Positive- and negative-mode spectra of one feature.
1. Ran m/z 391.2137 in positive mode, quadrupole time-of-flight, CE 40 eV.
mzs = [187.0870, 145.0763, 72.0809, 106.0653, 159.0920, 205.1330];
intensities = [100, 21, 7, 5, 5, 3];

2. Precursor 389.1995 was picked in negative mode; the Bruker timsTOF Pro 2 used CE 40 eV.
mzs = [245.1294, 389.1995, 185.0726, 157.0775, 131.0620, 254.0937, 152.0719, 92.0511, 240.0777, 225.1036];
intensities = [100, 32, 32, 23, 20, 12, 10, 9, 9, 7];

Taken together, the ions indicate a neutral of 390.2064 from 391.2137 as [M+H]+; 390.2068 from 389.1995 as [M-H]-.
Formula: C23H26N4O2
Fragments: from the [M+H]+ precursor, 187.0870 C11H11N2O+; 159.0920 C10H11N2+; 145.0763 C9H9N2+; 106.0653 C7H8N+; 72.0809 C4H10N+
Smiles: CCN(C(=O)CCc1nc2c(C)cccc2[nH]1)C1CCN(c2ccccc2)C1=O
Name: N-ethyl-3-(4-methyl-1H-1,3-benzodiazol-2-yl)-N-(2-oxo-1-phenylpyrrolidin-3-yl)propanamide
